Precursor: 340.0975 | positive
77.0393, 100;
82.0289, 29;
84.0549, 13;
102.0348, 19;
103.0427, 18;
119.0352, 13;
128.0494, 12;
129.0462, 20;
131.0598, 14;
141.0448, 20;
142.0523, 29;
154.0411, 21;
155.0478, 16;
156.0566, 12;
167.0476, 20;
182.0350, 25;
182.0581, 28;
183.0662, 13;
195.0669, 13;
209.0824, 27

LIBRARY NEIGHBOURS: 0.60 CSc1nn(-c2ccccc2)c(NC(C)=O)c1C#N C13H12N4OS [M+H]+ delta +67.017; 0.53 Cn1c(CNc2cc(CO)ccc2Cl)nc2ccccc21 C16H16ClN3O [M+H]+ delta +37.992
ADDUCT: [M+H]+
FORMULA: C15H13N7OS
PRECURSOR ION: C15H14N7OS+
DIAGNOSTIC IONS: 77.0393 = phenyl
GROUPS: amide, nitrile, thioether, benzene ring, pyrazole
SMILES: CSc1nn(-c2ccccc2)c(NC(=O)c2cnnn2C)c1C#N
INSTRUMENT: Bruker timsTOF Pro 2
COLLISION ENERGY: 60 eV
CCS: 179.9
